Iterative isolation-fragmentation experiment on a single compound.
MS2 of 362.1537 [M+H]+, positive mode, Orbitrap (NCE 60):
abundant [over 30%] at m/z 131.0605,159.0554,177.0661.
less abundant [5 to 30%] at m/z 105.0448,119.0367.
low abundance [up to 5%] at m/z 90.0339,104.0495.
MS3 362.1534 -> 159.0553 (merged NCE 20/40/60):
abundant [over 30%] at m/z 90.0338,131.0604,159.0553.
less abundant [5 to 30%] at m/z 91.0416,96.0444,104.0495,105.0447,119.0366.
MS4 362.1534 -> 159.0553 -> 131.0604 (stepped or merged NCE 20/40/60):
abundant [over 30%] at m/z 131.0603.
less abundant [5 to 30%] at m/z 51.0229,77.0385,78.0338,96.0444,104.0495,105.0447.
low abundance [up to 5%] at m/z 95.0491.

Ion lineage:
C18H24N3O3S+ -(C9H17NO2S)-> C9H7N2O+ -(CO)-> C8H7N2+
Formula	C18H23N3O3S
Smiles	O=C(c1nc(C)n2ccccc12)N1CCS(=O)(=O)C2(CCCCC2)C1
